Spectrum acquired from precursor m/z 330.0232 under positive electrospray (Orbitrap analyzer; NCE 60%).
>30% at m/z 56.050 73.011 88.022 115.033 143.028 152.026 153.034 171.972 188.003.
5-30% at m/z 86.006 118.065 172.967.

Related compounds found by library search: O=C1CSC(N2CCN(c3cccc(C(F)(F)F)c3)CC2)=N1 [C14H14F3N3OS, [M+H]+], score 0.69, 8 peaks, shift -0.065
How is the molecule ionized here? [M+H]+
Neutral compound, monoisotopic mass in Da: 329.0156
Neutral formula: C13H13Cl2N3OS
Major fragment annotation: 188.003 C8H8Cl2N+, 171.972 C7H4Cl2N+, 152.026 C8H7ClN+, 143.028 C5H7N2OS+, 115.033 C4H7N2S+
What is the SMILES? O=C1CSC(N2CCN(c3ccc(Cl)c(Cl)c3)CC2)=N1
